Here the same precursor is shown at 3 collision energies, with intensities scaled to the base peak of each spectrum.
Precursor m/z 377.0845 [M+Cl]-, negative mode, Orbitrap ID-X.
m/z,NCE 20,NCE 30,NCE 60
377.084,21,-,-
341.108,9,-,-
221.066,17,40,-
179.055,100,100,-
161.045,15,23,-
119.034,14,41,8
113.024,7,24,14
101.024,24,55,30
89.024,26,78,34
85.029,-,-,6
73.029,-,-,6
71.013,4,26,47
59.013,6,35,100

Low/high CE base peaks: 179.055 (C6H11O6-) / 59.013 (C2H3O2-).
MS2 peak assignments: 221.066 C8H13O7-, 179.055 C6H11O6-, 161.045 C6H9O5-, 119.034 C4H7O4-, 113.024 C5H5O3-, 101.024 C4H5O3-, 89.024 C3H5O3-, 71.013 C3H3O2-. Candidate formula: C12H22O11. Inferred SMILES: OCC1OC(OCC2OC(O)(CO)C(O)C2O)C(O)C(O)C1O.
